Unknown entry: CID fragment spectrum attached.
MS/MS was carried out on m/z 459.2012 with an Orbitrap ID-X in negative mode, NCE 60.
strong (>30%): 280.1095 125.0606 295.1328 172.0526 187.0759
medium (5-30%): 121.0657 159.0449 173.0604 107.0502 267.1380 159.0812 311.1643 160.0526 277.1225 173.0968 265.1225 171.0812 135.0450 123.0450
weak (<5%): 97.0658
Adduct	[M-H]-
Formula	C25H32O8
Smiles	CC12C=CC(=O)C=C1CCC1C2C(O)CC2(C)C1CCC2(O)C(=O)COC(=O)CCC(=O)O
Name	Prednisolone hemisuccinate
